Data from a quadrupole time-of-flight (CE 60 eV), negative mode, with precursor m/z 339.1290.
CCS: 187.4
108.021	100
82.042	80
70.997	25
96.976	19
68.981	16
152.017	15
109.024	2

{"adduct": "[M-H]-", "formula": "C18H20N4OS", "groups": "amide, benzene ring, pyrazole, thiazole", "smiles": "CCc1nc(CC(=O)Nc2ccnn2CCc2ccccc2)cs1", "name": "2-(2-ethyl-1,3-thiazol-4-yl)-N-[1-(2-phenylethyl)-1H-pyrazol-5-yl]acetamide"}
